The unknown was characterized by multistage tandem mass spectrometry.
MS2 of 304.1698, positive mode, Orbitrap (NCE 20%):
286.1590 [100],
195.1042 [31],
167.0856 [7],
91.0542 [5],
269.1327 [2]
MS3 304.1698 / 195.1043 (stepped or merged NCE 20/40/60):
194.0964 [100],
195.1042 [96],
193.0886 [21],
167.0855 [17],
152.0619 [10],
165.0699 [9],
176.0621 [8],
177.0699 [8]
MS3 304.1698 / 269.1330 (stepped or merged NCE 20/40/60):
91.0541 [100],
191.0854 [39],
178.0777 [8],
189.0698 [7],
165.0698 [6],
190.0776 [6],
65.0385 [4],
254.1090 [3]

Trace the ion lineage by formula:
C21H22NO+, minus C7H9O gives C14H13N+
C21H22NO+, minus H5NO gives C21H17+
1. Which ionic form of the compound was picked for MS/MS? [M+H]+
2. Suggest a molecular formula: C21H21NO
3. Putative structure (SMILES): NC(Cc1ccccc1)C(O)(c1ccccc1)c1ccccc1
